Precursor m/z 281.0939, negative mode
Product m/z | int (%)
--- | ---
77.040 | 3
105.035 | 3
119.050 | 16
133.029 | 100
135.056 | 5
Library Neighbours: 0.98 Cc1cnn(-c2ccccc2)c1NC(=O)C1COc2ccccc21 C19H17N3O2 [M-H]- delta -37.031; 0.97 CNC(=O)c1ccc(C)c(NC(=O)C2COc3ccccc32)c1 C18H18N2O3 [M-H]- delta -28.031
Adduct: [M-H]-
Candidate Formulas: C9H20ClN4O2P (-0.2 ppm), C16H14N2O3 (+2.6 ppm), C8H15F5N2O3 (+3.2 ppm), C13H18ClF3O (+4.8 ppm), C12H18F3O2P (+5.4 ppm); 32 CHNOPSFCl formulas within 10 ppm
Formula: C16H14N2O3
Smiles: NC(=O)c1cccc(NC(=O)C2COc3ccccc32)c1
Instrument: Bruker timsTOF Pro 2
Collision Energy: 40 eV
Ccs: 168.8
